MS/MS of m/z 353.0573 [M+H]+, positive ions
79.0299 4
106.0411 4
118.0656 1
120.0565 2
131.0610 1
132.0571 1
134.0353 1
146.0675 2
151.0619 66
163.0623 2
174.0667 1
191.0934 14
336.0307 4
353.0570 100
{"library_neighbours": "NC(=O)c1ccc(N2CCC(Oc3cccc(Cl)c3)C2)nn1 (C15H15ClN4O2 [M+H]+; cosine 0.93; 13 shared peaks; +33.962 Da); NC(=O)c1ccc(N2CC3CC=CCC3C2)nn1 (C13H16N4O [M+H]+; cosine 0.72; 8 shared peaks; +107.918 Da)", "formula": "C15H14Cl2N4O2", "smiles": "NC(=O)c1ccc(N2CCC(Oc3ccc(Cl)c(Cl)c3)C2)nn1", "instrument": "Bruker timsTOF Pro 2", "collision_energy": "20/40/60 eV combined", "ccs": "186.0"}
